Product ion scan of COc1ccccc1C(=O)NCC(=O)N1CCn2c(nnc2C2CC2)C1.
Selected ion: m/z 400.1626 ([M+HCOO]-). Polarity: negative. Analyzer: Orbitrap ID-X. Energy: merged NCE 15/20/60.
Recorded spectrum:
Abundant, over 30%: 44.998 163.098 [C8H11N4-] 233.093 [C12H13N2O3-] 354.157 [C18H20N5O3-]
Less abundant, 5 to 30%: 41.998 [CNO-] 83.025 [C3H3N2O-] 125.036 [C5H5N2O2-] 190.050 [C10H8NO3-]
